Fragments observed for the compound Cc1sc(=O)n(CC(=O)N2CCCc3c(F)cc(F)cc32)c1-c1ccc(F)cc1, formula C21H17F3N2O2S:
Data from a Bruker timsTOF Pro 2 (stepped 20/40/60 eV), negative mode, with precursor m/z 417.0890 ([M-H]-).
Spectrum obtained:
Ion m/z: 109.0127 114.0340 164.0330 168.0553 168.0624 186.0350 192.0304 192.0331 220.0251 248.0192 249.1052
Intensity: 11.9 6.7 40.0 13.7 100.0 59.0 10.6 11.4 31.2 67.9 4.8
